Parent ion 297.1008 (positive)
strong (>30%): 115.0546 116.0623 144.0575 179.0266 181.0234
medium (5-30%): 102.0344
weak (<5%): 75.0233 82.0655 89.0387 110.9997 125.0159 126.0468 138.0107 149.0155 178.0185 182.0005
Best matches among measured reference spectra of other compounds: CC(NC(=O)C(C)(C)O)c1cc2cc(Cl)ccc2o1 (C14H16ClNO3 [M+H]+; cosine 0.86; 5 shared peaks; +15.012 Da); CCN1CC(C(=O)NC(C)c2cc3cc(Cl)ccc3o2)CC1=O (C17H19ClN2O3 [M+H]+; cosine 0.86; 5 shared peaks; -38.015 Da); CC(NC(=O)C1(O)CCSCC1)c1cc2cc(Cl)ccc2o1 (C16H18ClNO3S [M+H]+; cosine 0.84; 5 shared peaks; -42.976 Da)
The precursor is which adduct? [M+H]+
Elemental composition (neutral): C14H17ClN2O3
Degrees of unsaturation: 7
Predicted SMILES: COCCN1C(=O)NC2CC1(C)Oc1c(Cl)cccc12
MS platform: Bruker timsTOF Pro 2
CE: 60 eV
CCS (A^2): 161.3
